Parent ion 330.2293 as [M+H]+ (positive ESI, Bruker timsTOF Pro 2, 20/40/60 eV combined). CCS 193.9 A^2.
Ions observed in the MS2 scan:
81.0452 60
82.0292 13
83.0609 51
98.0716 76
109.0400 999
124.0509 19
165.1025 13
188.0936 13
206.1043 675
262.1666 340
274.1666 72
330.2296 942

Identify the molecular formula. C18H27N5O. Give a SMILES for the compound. CC(C)(C)n1ncc(C(=O)Nc2cnn(C3CCCC3)c2C)c1C.
